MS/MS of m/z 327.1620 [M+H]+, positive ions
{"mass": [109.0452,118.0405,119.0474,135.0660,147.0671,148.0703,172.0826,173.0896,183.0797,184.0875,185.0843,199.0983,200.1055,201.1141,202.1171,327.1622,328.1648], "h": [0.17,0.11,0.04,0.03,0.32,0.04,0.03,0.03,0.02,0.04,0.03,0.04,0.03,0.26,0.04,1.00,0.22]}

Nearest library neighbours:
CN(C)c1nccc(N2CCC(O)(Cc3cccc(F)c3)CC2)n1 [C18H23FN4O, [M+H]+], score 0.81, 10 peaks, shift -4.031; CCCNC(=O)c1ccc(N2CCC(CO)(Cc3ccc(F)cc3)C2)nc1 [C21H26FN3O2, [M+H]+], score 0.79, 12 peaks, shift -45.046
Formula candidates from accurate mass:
C18H19FN4O (+1.3 ppm), C11H16F2N10 (+6.1 ppm), C20H22O4 (+8.9 ppm), C8H23ClN10S (+9.5 ppm), C18H24F2OS (+9.6 ppm); 41 CHNOPSFCl formulas within 10 ppm
Candidate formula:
C18H19FN4O
Can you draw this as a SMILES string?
c1(F)ccc(CC2(CO)CCN(c3ncnc4[nH]ccc34)C2)cc1
Instrument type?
Bruker timsTOF Pro 2
Which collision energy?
stepped 20/40/60 eV
Collision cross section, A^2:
172.4
